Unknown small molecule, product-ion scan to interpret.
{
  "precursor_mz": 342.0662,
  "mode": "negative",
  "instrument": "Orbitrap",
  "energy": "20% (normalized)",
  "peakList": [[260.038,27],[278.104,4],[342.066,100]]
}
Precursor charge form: [M-H]-
Which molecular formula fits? C15H13N5O3S
Predicted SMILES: [nH]1ncnc1NS(=O)(=O)c1ccc2c3c(cccc13)C(=O)N2CC
Proposed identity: 1-ethyl-2-oxo-N-(1H-1,2,4-triazol-3-yl)-1,2-dihydrobenzo[cd]indole-6-sulfonamide
